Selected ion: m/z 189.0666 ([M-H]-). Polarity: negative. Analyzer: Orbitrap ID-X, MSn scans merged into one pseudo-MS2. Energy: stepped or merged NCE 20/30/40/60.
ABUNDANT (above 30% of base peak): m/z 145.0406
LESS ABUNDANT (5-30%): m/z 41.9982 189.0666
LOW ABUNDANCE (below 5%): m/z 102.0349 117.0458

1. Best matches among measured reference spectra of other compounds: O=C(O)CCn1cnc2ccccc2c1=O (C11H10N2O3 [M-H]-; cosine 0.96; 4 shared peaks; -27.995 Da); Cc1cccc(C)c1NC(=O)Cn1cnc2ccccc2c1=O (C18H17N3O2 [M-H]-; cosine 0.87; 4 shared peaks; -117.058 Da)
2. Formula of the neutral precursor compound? C10H10N2O2
3. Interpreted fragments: 145.0406 C8H5N2O-, 117.0458 C7H5N2-, 41.9982 CNO-
4. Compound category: Benzodiazines
5. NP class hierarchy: Alkaloids; Anthranilic acid alkaloids
6. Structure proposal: CC(O)c1nc(=O)c2ccccc2[nH]1
7. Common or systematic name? Chrysogine
8. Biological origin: Penicillium chrysogenum, Gibberella pulicaris, Fusarium roseum
